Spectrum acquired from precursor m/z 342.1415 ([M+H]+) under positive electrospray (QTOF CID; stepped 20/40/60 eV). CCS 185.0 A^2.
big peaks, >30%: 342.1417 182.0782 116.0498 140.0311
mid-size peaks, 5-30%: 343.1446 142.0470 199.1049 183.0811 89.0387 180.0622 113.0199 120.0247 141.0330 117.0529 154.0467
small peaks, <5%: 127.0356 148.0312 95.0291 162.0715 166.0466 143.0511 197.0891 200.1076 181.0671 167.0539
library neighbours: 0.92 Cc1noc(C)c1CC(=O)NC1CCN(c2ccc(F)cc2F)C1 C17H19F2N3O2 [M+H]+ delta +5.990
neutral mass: 341.1340
formula: C19H17F2N3O
precursor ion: C19H18F2N3O+
fragments: 182.0782 C10H10F2N+; 140.0311 C7H4F2N+; 116.0498 C8H6N+
groups: amide; aniline nitrogen; nitrile; benzene ring; pyrrolidine; aryl fluoride
smiles: N#Cc1ccc(CC(=O)NC2CCN(c3ccc(F)cc3F)C2)cc1
